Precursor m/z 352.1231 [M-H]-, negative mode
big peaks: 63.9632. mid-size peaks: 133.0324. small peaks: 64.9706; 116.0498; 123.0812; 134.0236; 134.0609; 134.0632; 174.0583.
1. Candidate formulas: C16H21FN3O3P (-0.2 ppm), C17H23NO5S (+1.9 ppm), C15H25F2NO2S2 (+2.5 ppm), C15H26ClFNO3P (-5.4 ppm), C14H19N5O6 (-8.9 ppm); 67 CHNOPSFCl formulas within 10 ppm
2. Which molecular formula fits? C17H23NO5S
3. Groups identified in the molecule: amide; sulfone; benzene ring
4. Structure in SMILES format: C(=O)(CCS(=O)(=O)C1CCCC1)Nc1ccc2c(c1)OCCCO2
5. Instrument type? Bruker timsTOF Pro 2
6. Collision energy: 60 eV
7. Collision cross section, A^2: 185.2
